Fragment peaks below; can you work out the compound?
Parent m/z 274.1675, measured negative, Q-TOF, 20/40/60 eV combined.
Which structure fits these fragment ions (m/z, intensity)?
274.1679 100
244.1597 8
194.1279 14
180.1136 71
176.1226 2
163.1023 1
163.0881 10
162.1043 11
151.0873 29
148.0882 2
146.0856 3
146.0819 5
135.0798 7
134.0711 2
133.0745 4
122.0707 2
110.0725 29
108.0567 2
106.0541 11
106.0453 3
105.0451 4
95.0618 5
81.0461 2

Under [M-H]-, neutral M equals 274.1675 + 1.0073 = 275.1748 Da.
Formula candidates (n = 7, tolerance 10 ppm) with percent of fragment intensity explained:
C14H21N5O +0.6 ppm, 88%
C11H22FN5O2 -3.5 ppm, 79%
C12H26N3O2P -5.4 ppm, 75%
Formula C14H21N5O matches the most product ion signal (+0.6 ppm, 7 rings plus double bonds).
Assign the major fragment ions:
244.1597 C13H18N5-, loss of formaldehyde (CH2O)
180.1136 C9H14N3O-, loss of C5H6N2
163.0881 C9H11N2O-, loss of C5H9N3
162.1043 C9H12N3-, loss of C5H8N2O
151.0873 C8H11N2O-, loss of C6H9N3
110.0725 C5H8N3-, loss of C9H12N2O
106.0541 C6H6N2-, loss of C8H14N3O
Fragment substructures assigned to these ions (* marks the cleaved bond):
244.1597 *CCC(CNCc1n[nH]cc1C)C(*)c1cn[nH]c1
180.1136 *NCC1CCCOC1c1cn[nH]c1
163.0881 *CC1CCCOC1c1cn[nH]c1
162.1043 *CCC(*)CNCc1n[nH]cc1C
The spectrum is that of [(4-methyl-1H-pyrazol-3-yl)methyl]({[(2R,3S)-2-(1H-pyrazol-4-yl)oxan-3-yl]methyl})amine, C14H21N5O, SMILES Cc1c[nH]nc1CNCC1CCCOC1c1cn[nH]c1.
